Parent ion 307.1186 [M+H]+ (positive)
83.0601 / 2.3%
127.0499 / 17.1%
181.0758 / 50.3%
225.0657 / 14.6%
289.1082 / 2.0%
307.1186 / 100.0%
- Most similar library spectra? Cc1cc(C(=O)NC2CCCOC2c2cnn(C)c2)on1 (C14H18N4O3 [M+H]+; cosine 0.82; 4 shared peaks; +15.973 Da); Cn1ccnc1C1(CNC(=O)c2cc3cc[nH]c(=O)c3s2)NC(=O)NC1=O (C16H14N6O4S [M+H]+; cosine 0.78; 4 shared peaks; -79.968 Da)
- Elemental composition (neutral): C17H14N4O2
- Which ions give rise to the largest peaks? 225.0657 C13H9N2O2+, 181.0758 C12H9N2+
- SMILES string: Cn1ccnc1C(=O)c1ccc(NC(=O)c2ccccn2)cc1
- Which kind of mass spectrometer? Orbitrap ID-X
- Collision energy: 20% (normalized)
